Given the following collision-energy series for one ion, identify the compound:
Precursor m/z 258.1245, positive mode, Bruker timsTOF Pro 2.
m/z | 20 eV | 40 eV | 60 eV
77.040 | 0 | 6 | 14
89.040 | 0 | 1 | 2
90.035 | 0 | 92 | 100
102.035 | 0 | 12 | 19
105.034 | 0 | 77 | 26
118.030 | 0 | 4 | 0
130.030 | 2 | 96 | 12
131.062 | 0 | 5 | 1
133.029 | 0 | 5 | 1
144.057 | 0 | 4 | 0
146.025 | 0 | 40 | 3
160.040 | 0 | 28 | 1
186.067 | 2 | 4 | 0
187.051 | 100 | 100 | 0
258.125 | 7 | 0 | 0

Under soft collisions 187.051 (C10H7N2O2+) leads; under hard collisions 90.035 (C6H4N+) leads.
1. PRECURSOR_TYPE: [M+H]+
2. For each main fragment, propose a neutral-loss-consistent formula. 187.051 C10H7N2O2+; 130.030 C8H4NO+; 105.034 C7H5O+; 102.035 C7H4N+; 90.035 C6H4N+; 77.040 C6H5+
3. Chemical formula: C14H15N3O2
4. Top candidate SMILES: Cc1nnc(-c2ccccc2C(=O)NCC2CC2)o1
